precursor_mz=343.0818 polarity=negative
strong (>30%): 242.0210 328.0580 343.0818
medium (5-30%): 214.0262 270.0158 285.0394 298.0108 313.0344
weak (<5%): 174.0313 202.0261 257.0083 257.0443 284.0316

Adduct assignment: [M-H]-
Which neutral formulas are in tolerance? C10H17F5O7 (-1.1 ppm), C18H16O7 (-1.5 ppm), C16H16ClF3N2O (-3.6 ppm), C14H24Cl2FO2P (+4.6 ppm), C17H14F2N4S (-4.8 ppm); 53 CHNOPSFCl formulas within 5 ppm
Formula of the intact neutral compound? C18H16O7
Best-matching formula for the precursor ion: C18H15O7-
What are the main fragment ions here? 328.0580 C17H12O7-; 313.0344 C16H9O7-; 285.0394 C15H9O6-
Annotated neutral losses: CH3 (a methyl radical) to 328.0580
What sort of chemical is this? Benzenoids > Anthracenes
Biosynthetic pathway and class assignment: Polyketides / Polycyclic aromatic polyketides
What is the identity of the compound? Obtusin
Give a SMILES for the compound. c12cc(OC)c(OC)c(O)c1C(=O)c1c(cc(C)c(O)c1OC)C2=O
MS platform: Orbitrap ID-X
Which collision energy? stepped or merged NCE 20/30/60
